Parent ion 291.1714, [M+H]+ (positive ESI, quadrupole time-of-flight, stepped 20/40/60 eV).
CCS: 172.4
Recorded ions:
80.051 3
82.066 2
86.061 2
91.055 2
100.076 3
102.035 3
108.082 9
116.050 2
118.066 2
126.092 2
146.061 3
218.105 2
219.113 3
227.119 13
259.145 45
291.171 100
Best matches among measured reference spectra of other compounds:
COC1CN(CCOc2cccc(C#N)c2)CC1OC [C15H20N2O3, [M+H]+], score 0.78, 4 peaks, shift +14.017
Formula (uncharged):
C16H22N2O3
Annotate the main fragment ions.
259.145 C15H19N2O2+, 227.119 C14H15N2O+, 146.061 C9H8NO+, 108.082 C7H10N+, 100.076 C5H10NO+
Neutral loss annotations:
CH4O (methanol) to 259.145
Compute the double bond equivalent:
7
Molecular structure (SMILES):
COCC1CC(OC)CN1CCOc1cccc(C#N)c1
